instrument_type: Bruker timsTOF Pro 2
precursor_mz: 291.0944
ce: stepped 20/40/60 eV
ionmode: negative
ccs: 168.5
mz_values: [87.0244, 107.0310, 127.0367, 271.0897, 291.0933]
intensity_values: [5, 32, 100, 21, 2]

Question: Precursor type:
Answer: [M-H]-
Question: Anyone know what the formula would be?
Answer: C15H14F2N2O2
Question: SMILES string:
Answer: Cc1cc(=O)n(C)cc1NC(=O)Cc1cc(F)ccc1F
